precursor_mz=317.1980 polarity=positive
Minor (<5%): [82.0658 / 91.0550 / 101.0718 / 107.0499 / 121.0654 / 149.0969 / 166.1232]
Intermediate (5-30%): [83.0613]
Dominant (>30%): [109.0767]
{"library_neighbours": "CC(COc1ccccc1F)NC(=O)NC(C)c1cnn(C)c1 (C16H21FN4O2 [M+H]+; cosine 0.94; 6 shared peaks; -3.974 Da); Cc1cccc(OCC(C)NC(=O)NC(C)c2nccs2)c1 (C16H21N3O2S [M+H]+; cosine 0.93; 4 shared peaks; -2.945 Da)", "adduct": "[M+H]+", "formula": "C17H24N4O2", "fragments": "121.0654 C8H9O+; 109.0767 C6H9N2+; 83.0613 C4H7N2+", "smiles": "c1cc(C)ccc1OCC(C)NC(=O)NC(C)c1cnn(C)c1", "name": "3-[1-(1-methyl-1H-pyrazol-4-yl)ethyl]-1-[1-(4-methylphenoxy)propan-2-yl]urea", "instrument": "Bruker timsTOF Pro 2", "collision_energy": "40 eV", "ccs": "180.8"}
